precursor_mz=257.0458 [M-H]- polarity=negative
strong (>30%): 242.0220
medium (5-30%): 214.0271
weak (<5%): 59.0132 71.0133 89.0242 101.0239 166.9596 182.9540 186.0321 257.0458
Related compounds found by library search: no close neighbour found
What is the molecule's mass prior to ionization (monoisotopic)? 258.0528
Formulas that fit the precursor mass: C14H10O5 (+1.0 ppm), C7H10N6O3S (-1.7 ppm), C12H12F2O2S (+1.8 ppm), C8H11N4O4P (+5.0 ppm); 16 CHNOPSFCl formulas within 5 ppm
Formula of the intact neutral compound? C14H10O5
Looking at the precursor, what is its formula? C14H9O5-
Annotate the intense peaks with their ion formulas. 242.0220 C13H6O5-; 214.0271 C12H6O4-
Name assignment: Gentisin
Compound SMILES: COc1cc(O)c2c(=O)c3cc(O)ccc3oc2c1
Dominant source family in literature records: Gentianaceae
MS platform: Orbitrap ID-X
Collision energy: NCE 45
